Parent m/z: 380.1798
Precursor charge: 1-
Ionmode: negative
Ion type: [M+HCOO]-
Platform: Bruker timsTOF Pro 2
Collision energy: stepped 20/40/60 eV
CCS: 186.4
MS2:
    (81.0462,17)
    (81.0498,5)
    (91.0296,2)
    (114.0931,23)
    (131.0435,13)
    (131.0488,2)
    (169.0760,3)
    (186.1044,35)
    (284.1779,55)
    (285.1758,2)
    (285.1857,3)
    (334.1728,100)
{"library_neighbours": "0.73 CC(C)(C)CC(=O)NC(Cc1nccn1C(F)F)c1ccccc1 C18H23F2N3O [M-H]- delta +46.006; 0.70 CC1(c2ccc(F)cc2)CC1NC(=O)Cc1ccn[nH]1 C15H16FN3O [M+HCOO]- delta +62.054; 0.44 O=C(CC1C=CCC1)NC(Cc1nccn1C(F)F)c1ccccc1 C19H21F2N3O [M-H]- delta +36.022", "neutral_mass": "335.1809", "formula": "C18H23F2N3O", "smiles": "CC(C)CCC(=O)NC(Cc1nccn1C(F)F)c1ccccc1", "name": "N-{2-[1-(difluoromethyl)-1H-imidazol-2-yl]-1-phenylethyl}-4-methylpentanamide"}
